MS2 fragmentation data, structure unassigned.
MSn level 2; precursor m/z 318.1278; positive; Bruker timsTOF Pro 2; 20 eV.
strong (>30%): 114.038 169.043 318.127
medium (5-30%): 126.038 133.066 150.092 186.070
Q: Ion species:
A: [M+H]+
Q: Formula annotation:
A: C16H19N3O2S
Q: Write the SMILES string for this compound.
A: OC1Cc2ccccc2C1NC(=O)NCc1sc(C)nc1C
